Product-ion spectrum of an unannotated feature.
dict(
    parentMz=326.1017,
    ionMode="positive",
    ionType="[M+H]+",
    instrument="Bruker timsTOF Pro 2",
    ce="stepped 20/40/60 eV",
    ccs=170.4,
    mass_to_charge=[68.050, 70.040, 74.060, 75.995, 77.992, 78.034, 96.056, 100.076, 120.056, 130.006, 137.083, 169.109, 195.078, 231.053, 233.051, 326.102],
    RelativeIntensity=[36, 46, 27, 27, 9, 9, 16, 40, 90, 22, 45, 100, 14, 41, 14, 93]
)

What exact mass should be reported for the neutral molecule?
325.0942
Elemental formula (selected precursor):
C13H17ClN5O3+
Propose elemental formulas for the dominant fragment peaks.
231.053 C9H12ClN2O3+; 169.109 C7H13N4O+; 137.083 C6H9N4+; 120.056 C6H6N3+; 100.076 C5H10NO+; 75.995 C2H3ClN+; 70.040 C2H4N3+; 68.050 C4H6N+
Fragment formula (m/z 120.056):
C6H6N3+
Determine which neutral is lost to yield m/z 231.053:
C4H5N3
Q: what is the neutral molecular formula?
C13H16ClN5O3
How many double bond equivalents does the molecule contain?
8
What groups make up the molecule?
amide, methoxy, pyrrolidine, aryl chloride
Any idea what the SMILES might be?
n1oc(Cl)c(CC(=O)N2CC(OC)CC2c2ncn[nH]2)c1C
